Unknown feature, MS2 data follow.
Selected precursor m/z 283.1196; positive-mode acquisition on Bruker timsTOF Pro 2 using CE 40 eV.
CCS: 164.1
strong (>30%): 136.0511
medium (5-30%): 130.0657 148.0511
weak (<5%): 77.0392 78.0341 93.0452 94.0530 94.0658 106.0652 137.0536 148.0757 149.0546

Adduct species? [M+H]+. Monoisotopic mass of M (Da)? 282.1117. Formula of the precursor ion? C15H15N4O2+. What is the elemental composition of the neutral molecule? C15H14N4O2. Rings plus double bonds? 11. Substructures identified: amide, benzene ring, pyridine. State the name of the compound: 3-{3-oxo-2H,3H-[1,2,4]triazolo[4,3-a]pyridin-2-yl}-N-phenylpropanamide. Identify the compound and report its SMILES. O=C(CCn1nc2ccccn2c1=O)Nc1ccccc1.
